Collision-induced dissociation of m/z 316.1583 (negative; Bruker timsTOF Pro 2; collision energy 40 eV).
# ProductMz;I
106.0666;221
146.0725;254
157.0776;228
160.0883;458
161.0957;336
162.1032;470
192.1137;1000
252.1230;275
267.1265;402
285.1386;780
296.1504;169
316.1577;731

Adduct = [M-H]-
Formula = C16H20FN5O
Smiles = COCc1n[nH]c(C2CN(c3ncccc3F)CC2C2CC2)n1
